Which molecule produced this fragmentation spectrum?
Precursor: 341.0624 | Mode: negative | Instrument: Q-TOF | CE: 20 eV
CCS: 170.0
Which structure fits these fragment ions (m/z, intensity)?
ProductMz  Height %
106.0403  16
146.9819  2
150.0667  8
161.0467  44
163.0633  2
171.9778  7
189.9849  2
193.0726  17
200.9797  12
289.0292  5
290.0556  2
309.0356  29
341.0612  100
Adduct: [M-H]-
Neutral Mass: 342.0695
Formula: C14H13ClF2N4O2
Smiles: COC1CC(c2ncn[nH]2)N(C(=O)c2cc(F)c(F)cc2Cl)C1
